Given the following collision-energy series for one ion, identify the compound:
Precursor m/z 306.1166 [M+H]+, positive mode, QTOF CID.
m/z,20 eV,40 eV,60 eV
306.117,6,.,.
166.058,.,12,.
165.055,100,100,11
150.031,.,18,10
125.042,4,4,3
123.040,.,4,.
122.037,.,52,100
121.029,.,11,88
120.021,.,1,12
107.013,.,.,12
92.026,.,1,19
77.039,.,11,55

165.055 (C9H9O3+) is most intense at low collision energy but is overtaken by 122.037 (C7H6O2+) at high collision energy.
1. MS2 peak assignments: 165.055 C9H9O3+, 150.031 C8H6O3+, 122.037 C7H6O2+, 121.029 C7H5O2+, 120.021 C7H4O2+, 92.026 C6H4O+, 77.039 C6H5+
2. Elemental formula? C16H19NO3S
3. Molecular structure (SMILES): COc1cccc(C(=O)Nc2sc(C)c(C)c2C)c1OC
